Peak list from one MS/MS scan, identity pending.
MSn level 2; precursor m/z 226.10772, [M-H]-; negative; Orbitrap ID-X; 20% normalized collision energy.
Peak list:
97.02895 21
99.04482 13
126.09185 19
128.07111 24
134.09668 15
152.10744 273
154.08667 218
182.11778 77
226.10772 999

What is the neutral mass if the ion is [M-H]-? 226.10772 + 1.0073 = 227.1150 Da.
Candidates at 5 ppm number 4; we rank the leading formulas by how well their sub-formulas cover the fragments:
C11H17NO4 -3.4 ppm, 100%
C9H19F2NOS -2.4 ppm, 3%
C12H18FNS +2.6 ppm, 2%
C6H18ClN5O2 +0.4 ppm, 0%
C11H17NO4 accounts for m/z 154.08667 as C8H12NO2-, something the runner-up C9H19F2NOS cannot do.
The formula C11H17NO4 best accounts for the observed fragments, at -3.4 ppm and RDBE 4.
Top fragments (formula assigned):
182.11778 C10H16NO2-, loss of carbon dioxide (CO2)
154.08667 C8H12NO2-, loss of C3H4O2
152.10744 C9H14NO-, loss of C2H2O3
Portions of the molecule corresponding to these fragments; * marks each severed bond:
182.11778 *C1CCCCN1C(=O)C1CCCO1
154.08667 *CCCN(*)C(=O)C1CCCO1
Taken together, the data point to O=C(O)C1CCCCN1C(=O)C1CCCO1 (C11H17NO4).
